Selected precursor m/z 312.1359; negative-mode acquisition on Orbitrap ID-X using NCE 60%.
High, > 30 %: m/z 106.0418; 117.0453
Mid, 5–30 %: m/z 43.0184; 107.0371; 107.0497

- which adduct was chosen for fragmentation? [M-H]-
- Exact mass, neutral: 313.1426
- Molecular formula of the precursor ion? C17H18N3O3-
- Assign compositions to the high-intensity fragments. 117.0453 C7H5N2-, 107.0497 C7H7O-, 107.0371 C6H5NO-, 43.0184 C2H3O-
- Interpret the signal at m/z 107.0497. C7H7O-
- Which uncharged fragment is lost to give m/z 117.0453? C10H13NO3
- What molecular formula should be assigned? C17H19N3O3
- DBE: 10
- Can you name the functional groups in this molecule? methoxy, urea, benzene ring
- SMILES: CCOc1ccccc1C=NNC(=O)Nc1ccc(OC)cc1
